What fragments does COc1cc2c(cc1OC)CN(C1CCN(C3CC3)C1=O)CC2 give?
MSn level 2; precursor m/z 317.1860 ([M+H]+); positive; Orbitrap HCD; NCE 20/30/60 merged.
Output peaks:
Major (above 30% of base peak): m/z 317.1859, 220.1332, 96.0804
Moderate (5-30%): m/z 153.1020, 165.0909, 125.1070, 179.1065, 70.0649, 178.0862, 193.1096, 177.0909, 105.0695
Minor (below 5%): m/z 164.0830, 150.0673, 98.0961, 133.0645
